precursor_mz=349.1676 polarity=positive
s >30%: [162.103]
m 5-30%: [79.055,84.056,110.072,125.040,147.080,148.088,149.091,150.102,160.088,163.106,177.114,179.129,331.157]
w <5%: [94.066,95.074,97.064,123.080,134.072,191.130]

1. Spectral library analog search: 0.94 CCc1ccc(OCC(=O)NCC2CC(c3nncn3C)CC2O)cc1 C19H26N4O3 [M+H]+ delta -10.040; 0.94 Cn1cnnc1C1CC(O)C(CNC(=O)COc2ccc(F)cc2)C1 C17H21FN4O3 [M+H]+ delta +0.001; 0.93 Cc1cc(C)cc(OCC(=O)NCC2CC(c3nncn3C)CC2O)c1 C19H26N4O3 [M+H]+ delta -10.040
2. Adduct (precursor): [M+H]+
3. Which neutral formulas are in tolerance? C17H21FN4O3 (+1.6 ppm), C10H26F2N6OS2 (+7.4 ppm), C17H26F2O3S (+9.3 ppm); 60 CHNOPSFCl formulas within 10 ppm
4. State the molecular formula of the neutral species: C17H21FN4O3
5. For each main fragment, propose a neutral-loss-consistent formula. 331.157 C17H20FN4O2+, 179.129 C9H15N4+, 177.114 C9H13N4+, 125.040 C7H6FO+, 84.056 C3H6N3+
6. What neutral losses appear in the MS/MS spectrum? H2O (water) to 331.157
7. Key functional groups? amide, alcohol, benzene ring, aryl fluoride
8. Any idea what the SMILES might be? c1(F)ccccc1OCC(=O)NCC1CC(c2nncn2C)CC1O
9. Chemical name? 2-(2-fluorophenoxy)-N-{[(1R,2R,4S)-2-hydroxy-4-(4-methyl-4H-1,2,4-triazol-3-yl)cyclopentyl]methyl}acetamide
10. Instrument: Bruker timsTOF Pro 2
11. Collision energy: 40 eV
12. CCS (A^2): 184.0
